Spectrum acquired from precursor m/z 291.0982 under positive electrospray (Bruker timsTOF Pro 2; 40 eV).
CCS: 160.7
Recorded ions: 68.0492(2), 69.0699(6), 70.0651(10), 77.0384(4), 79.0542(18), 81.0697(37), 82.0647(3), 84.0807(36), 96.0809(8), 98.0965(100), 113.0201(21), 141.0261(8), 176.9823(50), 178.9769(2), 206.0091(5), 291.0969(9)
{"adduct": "[M+H]+", "fragments": "176.9823 C6H3F2O2S+, 113.0201 C6H3F2+, 98.0965 C6H12N+, 96.0809 C6H10N+, 84.0807 C5H10N+, 81.0697 C6H9+, 79.0542 C6H7+, 70.0651 C4H8N+", "formula": "C12H16F2N2O2S", "rdbe": "5", "groups": "secondary amine; sulfonamide; benzene ring; piperidine; aryl fluoride", "smiles": "C1CCC(CNS(=O)(=O)c2cccc(F)c2F)NC1"}
